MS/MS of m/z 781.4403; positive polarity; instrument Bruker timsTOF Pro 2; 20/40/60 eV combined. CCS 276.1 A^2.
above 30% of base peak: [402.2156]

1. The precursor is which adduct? [2M+Na]+
2. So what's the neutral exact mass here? 379.2260
3. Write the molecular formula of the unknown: C23H29N3O2
4. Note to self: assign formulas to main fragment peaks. 402.2156 C23H29N3NaO2+
